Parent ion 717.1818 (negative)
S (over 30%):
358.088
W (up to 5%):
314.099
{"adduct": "[2M-H]-", "neutral_mass": "359.0940", "formula": "C17H17N3O4S", "instrument": "Bruker timsTOF Pro 2", "collision_energy": "20 eV", "ccs": "256.2"}
